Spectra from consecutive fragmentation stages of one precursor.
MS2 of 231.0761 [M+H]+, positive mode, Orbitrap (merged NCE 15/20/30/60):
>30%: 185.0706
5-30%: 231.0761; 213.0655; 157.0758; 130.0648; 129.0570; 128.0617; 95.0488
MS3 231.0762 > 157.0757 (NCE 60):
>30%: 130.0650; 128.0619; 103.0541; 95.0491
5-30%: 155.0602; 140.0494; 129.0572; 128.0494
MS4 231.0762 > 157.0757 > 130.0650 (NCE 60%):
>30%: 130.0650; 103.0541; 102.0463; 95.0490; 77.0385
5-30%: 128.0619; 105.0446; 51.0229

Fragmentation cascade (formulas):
C12H11N2O3+ -(C2H2O3)-> C10H9N2+ -(CHN)-> C9H8N+
Provide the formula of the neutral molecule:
C12H10N2O3
Proposed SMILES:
O=C(O)Cn1nc(-c2ccccc2)ccc1=O
